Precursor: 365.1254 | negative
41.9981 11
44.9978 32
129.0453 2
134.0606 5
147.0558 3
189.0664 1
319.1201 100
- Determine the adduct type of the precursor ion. [M+HCOO]-
- Which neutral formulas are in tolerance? C18H16N4O2 (-0.4 ppm), C18H24OS2 (+1.1 ppm), C8H22F2N6OS2 (+2.3 ppm), C11H13FN10O (+4.4 ppm); 27 CHNOPSFCl formulas within 5 ppm
- Chemical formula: C18H16N4O2
- Product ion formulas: 319.1201 C18H15N4O2-; 134.0606 C8H8NO-; 41.9981 CNO-
- Give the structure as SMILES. NC(=O)c1cccc(CCNC(=O)c2ccc3nccnc3c2)c1
- Compound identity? N-[2-(3-carbamoylphenyl)ethyl]quinoxaline-6-carboxamide
- Instrument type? Orbitrap ID-X
- CE: NCE 15/20/60 merged
